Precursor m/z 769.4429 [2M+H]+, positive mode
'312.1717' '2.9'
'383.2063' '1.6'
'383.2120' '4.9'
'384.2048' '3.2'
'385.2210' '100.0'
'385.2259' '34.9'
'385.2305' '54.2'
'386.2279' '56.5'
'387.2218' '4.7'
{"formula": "C21H28N4O3", "smiles": "O=C1NCCCCC1Cc1nc(-c2ccc(OCCN3CCCC3)cc2)no1", "name": "3-[(3-{4-[2-(pyrrolidin-1-yl)ethoxy]phenyl}-1,2,4-oxadiazol-5-yl)methyl]azepan-2-one", "instrument": "Bruker timsTOF Pro 2", "collision_energy": "20 eV", "ccs": "285.9"}
